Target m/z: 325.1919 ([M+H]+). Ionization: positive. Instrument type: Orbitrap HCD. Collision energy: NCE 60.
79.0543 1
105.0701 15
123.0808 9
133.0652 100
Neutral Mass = 324.1838
Candidate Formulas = C15H27F3N2S (-0.2 ppm), C17H25FN2O3 (-0.9 ppm), C20H24N2O2 (+2.6 ppm), C10H25FN8OS (-3.0 ppm), C10H22F2N8O2 (+3.8 ppm); 14 CHNOPSFCl formulas within 5 ppm
Formula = C20H24N2O2
Fragments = 133.0652 C9H9O+, 105.0701 C8H9+
Smiles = Cc1ccc(C)c(C(=O)N2CCCC(COc3ccncc3)C2)c1
